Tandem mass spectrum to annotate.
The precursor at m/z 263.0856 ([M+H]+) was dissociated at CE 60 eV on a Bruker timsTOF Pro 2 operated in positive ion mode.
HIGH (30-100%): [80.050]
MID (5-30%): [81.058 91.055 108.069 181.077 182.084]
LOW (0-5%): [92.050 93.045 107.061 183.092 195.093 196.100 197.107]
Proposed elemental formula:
C13H14N2O2S
Please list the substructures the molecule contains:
aniline nitrogen, sulfonamide, benzene ring, pyridine
Tentative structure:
Cc1ccc(S(=O)(=O)Nc2cc(C)ccn2)cc1
What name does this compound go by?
4-methyl-N-(4-methylpyridin-2-yl)benzene-1-sulfonamide
